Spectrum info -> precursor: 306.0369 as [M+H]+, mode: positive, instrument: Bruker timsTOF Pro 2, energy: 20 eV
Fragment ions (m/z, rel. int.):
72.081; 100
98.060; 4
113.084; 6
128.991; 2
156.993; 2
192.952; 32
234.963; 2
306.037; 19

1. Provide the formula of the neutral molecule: C12H13ClFNO3S
2. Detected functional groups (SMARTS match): amide, sulfone, benzene ring, aryl fluoride, aryl chloride
3. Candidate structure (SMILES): CN(C(=O)CS(=O)(=O)c1ccc(F)c(Cl)c1)C1CC1
